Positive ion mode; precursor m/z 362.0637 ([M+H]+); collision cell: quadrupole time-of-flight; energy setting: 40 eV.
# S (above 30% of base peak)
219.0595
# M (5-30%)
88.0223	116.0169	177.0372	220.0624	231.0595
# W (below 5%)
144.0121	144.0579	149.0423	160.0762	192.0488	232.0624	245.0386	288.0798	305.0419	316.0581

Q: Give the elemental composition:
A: C16H15N3O3S2
Q: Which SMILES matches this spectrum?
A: O=C(CN1CSCC1=O)Nc1nc(-c2ccc3c(c2)CCO3)cs1
